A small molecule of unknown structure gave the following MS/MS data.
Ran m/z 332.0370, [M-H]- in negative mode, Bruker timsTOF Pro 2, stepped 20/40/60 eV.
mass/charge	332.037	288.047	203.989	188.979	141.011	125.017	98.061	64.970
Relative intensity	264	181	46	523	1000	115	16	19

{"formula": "C13H16ClNO5S", "smiles": "Cc1c(Cl)cc(S(=O)(=O)N2CCCC(O)C2)cc1C(=O)O"}
